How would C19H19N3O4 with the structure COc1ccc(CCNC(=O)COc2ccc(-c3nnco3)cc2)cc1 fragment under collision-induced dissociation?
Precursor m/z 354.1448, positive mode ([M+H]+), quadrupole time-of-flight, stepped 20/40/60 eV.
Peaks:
dominant: 135.081 [C9H11O+]	354.145 [C19H20N3O4+] | intermediate: 77.039 [C6H5+]	79.054 [C6H7+]	91.055 [C7H7+]	103.055 [C8H7+]	105.070 [C8H9+]	120.055	121.029	134.073	147.081 [C10H11O+]	163.051 [C8H7N2O2+] | minor: 93.034 [C6H5O+]	119.050 [C8H7O+]	121.065 [C8H9O+]	164.108 [C10H14NO+]
CCS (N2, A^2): 172.0
